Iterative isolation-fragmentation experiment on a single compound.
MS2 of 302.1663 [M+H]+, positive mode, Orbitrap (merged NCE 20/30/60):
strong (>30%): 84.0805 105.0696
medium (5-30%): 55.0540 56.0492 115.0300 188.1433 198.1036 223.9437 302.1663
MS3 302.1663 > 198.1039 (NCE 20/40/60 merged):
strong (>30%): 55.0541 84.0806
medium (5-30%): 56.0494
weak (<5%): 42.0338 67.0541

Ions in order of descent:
C17H21FN3O+ -(C8H8)-> C9H13FN3O+
Top-ranked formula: C17H20FN3O
Elucidated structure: C1CC(Oc2ncc(F)cn2)CCN1C(C)c1ccccc1
